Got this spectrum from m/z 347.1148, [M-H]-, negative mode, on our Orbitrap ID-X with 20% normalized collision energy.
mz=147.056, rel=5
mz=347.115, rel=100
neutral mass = 348.1222
candidate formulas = C11H26ClFN4OS2 (0.0 ppm), C19H16N4O3 (-0.5 ppm), C13H21ClF4N2O2 (-2.0 ppm), C14H24F4OS2 (+4.6 ppm); 44 CHNOPSFCl formulas within 5 ppm
formula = C19H16N4O3
smiles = Cc1ccc(NC(=O)c2ccc3[nH]c(=O)n(C)c3c2)cc1-c1ncco1
